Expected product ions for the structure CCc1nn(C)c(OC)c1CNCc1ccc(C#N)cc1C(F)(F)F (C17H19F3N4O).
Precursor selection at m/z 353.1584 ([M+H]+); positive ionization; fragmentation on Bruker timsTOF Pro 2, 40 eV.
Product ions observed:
INTENSE (>30%): 138.0795 [C7H10N2O+], 141.1029 [C7H13N2O+], 153.1032 [C8H13N2O+]. MODERATE (5-30%): 84.0448, 109.0766, 126.0796 [C6H10N2O+], 137.0717 [C7H9N2O+], 184.0377 [C9H5F3N+], 193.0580. FAINT (<5%): 80.0496, 110.0610 [C6H8NO+], 113.0724 [C5H9N2O+].
